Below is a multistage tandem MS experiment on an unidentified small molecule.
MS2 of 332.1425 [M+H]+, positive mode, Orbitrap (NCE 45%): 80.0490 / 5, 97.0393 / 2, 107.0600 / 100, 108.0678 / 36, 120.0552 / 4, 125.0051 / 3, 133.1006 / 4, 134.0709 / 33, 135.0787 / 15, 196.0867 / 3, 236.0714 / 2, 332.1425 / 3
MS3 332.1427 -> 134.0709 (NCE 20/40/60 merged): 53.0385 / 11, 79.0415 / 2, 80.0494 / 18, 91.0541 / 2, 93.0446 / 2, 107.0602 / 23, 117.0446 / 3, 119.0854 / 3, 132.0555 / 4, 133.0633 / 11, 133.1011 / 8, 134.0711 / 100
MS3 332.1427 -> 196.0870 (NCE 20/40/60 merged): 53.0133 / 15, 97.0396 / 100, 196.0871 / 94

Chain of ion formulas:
C17H22N3O2S+ -(C10H14O2S)-> C7H8N3+
{"formula": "C17H21N3O2S", "smiles": "Cc1cc(C)c(C)c(S(=O)(=O)N2CCc3ncncc3C2)c1C"}
